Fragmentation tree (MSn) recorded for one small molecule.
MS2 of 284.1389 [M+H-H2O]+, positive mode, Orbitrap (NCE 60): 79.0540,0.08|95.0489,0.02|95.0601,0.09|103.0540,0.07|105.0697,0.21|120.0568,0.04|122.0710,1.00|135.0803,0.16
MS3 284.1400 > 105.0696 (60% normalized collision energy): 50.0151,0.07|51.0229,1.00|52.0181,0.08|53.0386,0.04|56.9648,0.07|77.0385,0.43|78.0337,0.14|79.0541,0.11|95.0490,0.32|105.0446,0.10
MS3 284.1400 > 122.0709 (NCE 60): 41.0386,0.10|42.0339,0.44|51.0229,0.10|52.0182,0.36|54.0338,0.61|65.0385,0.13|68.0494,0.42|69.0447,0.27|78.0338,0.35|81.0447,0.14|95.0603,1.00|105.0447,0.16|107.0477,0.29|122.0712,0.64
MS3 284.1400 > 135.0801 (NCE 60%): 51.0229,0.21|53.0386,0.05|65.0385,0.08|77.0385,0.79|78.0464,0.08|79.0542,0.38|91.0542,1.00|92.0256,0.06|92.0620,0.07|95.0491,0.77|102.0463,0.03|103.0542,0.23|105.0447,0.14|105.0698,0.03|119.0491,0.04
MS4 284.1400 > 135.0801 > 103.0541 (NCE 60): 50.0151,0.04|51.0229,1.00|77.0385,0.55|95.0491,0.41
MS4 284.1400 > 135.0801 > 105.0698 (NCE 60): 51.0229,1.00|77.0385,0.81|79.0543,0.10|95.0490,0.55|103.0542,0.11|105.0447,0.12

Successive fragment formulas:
C16H18N3O2+ -(C8H9N3O2)-> C8H9+
C16H18N3O2+ -(C10H10O2)-> C6H8N3+
C16H18N3O2+ -(C7H7N3O)-> C9H11O+ -(CH4O)-> C8H7+
C16H18N3O2+ -(C7H7N3O)-> C9H11O+ -(CH2O)-> C8H9+
FORMULA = C16H19N3O3
SMILES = c1(C)noc(CC)c1NC(=O)N1CCc2ccc(O)cc2C1
